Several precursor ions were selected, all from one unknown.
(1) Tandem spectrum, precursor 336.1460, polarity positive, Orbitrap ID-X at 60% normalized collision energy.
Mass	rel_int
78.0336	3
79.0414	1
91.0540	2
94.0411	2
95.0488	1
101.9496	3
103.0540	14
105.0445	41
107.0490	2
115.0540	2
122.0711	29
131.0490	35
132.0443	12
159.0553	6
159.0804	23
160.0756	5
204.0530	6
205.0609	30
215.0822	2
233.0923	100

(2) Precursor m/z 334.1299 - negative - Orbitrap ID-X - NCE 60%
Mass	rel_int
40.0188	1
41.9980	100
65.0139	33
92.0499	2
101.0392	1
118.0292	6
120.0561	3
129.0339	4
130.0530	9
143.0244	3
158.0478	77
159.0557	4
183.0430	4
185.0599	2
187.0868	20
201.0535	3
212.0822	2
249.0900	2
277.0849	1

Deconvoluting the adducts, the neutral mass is 335.1387 from 336.1460 as [M+H]+; 335.1372 from 334.1299 as [M-H]-.
Proposed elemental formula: C18H17N5O2. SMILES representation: CCOc1cccc(-c2cc(C(=O)NN=Cc3cccnc3)[nH]n2)c1.
